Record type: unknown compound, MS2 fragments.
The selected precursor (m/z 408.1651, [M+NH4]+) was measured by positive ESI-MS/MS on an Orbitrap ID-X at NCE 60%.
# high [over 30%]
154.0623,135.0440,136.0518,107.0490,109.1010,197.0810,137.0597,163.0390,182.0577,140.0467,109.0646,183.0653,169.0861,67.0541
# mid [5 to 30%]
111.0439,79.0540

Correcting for [M+NH4]+, the parent compound comes out at 408.1651 - 18.0338 = 390.1313 Da.
Against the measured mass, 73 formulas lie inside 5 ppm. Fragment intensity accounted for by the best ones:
C18H24F2O5S +0.1 ppm, 100%
C20H22O8 -0.5 ppm, 100%
C14H23N4O7P +2.1 ppm, 100%
C13H22N6O6S -2.3 ppm, 100%
Candidate C20H22O8 preferred (-0.5 ppm, RDBE 10); candidates such as C18H24F2O5S achieve the same coverage only with more heteroatom kinds.
Here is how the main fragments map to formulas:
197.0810 C10H13O4+, loss of C10H13NO4
163.0390 C9H7O3+, loss of C11H19NO5
154.0623 C8H10O3+, loss of C12H16NO5
137.0597 C8H9O2+, loss of C12H17NO6
136.0518 C8H8O2+, loss of C12H18NO6
135.0440 C8H7O2+, loss of C12H19NO6
107.0490 C7H7O+, loss of C13H19NO7; hydroxybenzyl
Metabolite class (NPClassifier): Shikimates and Phenylpropanoids > Lignans > Dibenzocyclooctadienes lignans
Conclusion: Abruquinone b, C20H22O8, COC1=C(OC)C(=O)C(C2COc3c(cc(OC)c(OC)c3OC)C2)=CC1=O.
